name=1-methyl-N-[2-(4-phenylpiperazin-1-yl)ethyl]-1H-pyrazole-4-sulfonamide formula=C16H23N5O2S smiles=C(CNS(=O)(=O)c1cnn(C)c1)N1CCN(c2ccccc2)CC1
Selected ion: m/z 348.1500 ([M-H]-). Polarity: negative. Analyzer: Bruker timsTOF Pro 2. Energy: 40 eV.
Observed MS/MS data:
348.153: 0.04 C16H22N5O2S-, 160.020: 0.06, 145.008: 0.12 C4H5N2O2S-, 91.982: 0.06 CH2NO2S-, 81.047: 1.00 C4H5N2-, 77.966: 0.08 NO2S-, 67.031: 0.02 C3H3N2-, 63.964: 0.11 O2S-
